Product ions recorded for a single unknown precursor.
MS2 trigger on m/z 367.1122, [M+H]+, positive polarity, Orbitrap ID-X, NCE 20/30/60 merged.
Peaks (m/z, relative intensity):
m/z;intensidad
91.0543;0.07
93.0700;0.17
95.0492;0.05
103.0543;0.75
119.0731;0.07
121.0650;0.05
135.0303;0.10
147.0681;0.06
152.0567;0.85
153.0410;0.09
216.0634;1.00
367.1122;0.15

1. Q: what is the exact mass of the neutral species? 366.1052
2. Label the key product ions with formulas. 216.0634 C10H9F3NO+; 152.0567 C5H6N5O+; 135.0303 C5H3N4O+; 103.0543 C8H7+; 93.0700 C7H9+
3. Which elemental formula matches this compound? C15H13F3N6O2
4. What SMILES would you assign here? Nc1nc(OCc2ccc(CNC(=O)C(F)(F)F)cc2)c2[nH]cnc2n1
